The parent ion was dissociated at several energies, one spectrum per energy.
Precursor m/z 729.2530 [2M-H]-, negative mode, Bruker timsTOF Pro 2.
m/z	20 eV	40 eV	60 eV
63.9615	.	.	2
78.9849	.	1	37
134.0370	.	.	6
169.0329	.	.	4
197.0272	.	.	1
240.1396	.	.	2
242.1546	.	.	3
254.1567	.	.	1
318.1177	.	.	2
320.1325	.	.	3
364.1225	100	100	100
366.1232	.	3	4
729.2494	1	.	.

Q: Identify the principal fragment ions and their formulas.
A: 364.1225 C18H22NO5S-; 78.9849 CH3O2S-
Q: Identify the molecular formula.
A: C18H23NO5S
Q: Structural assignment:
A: C(c1ccc(C(=O)N2C(C(=O)O)CC3CCCCC32)cc1)S(C)(=O)=O
